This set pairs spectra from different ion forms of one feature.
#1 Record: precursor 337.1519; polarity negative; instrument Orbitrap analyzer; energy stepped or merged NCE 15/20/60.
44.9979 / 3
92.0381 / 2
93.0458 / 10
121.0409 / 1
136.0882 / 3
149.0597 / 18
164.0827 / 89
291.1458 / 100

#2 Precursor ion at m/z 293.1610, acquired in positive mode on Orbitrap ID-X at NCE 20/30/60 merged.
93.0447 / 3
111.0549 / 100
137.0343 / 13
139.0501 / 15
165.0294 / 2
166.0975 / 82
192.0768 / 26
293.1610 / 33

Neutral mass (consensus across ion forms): 292.1537 from 337.1519 as [M+HCOO]-, 292.1537 from 293.1610 as [M+H]+
formula: C14H20N4O3
fragments: from the [M+H]+ precursor, 192.0768 C9H10N3O2+; 166.0975 C8H12N3O+; 111.0549 C5H7N2O+
smiles: CN(C)C(=O)c1cc(NC(=O)NC2(C)CCOC2)ccn1
